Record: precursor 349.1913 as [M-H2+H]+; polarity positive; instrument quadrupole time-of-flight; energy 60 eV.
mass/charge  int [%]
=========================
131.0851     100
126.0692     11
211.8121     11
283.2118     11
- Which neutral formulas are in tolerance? C22H26N2O2 (+0.7 ppm), C17H29F3N2S (-1.9 ppm), C14H27FN4O5 (+8.9 ppm); 32 CHNOPSFCl formulas within 10 ppm
- Give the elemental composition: C22H26N2O2
- Assigned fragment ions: 131.0851 C10H11+
- Canonical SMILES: CC(Cc1ccccc1)CN1CCc2c(cccc2N2CCOC2=O)C1
